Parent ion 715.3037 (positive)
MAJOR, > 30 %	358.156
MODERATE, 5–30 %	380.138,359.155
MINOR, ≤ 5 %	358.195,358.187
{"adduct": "[2M+H]+", "neutral_mass": "357.1489", "formula": "C19H20FN3O3", "fragments": "358.156 C19H21FN3O3+", "instrument": "Bruker timsTOF Pro 2", "collision_energy": "20 eV", "ccs": "266.2"}
